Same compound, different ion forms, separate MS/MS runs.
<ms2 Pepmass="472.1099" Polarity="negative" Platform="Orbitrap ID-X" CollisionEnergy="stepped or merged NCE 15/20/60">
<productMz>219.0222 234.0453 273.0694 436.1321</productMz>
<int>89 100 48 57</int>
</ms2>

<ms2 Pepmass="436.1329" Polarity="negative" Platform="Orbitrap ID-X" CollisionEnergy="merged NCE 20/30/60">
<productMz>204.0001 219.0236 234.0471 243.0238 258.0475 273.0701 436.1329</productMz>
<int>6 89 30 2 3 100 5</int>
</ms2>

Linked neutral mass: 437.1405 from 472.1099 as [M+Cl]-; 437.1402 from 436.1329 as [M-H]-
formula	C23H23N3O4S
fragments	from the [M-H]- precursor, 273.0701 C14H13N2O2S-
smiles	CCOc1ccccc1NC(=O)Cc1csc2nc(-c3ccc(OC)c(OC)c3)cn12
name	2-[6-(3,4-DIMETHOXYPHENYL)IMIDAZO[2,1-B][1,3]THIAZOL-3-YL]-N-(2-ETHOXYPHENYL)ACETAMIDE
